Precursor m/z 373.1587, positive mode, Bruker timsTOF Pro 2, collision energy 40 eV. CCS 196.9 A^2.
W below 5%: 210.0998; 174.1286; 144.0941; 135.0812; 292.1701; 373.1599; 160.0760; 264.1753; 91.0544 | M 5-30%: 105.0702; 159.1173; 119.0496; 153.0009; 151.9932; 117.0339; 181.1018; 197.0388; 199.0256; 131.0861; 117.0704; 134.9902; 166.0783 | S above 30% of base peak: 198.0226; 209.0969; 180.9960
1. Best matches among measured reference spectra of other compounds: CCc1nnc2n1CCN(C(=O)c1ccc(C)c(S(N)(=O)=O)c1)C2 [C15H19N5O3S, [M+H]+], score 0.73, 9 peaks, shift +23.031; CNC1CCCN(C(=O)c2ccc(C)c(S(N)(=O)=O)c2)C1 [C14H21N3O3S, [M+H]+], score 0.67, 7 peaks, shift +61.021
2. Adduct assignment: [M+H]+
3. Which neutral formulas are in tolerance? C20H24N2O3S (+1.8 ppm), C17H31ClF2S2 (-2.6 ppm), C18H26FO5P (+3.3 ppm); 96 CHNOPSFCl formulas within 10 ppm
4. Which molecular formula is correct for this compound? C20H24N2O3S
5. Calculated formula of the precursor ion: C20H25N2O3S+
6. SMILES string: Cc1ccc(C2CC(C)N(C(=O)c3cc(C)ccc3S(N)(=O)=O)C2)cc1
7. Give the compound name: 4-methyl-2-[2-methyl-4-(4-methylphenyl)pyrrolidine-1-carbonyl]benzene-1-sulfonamide
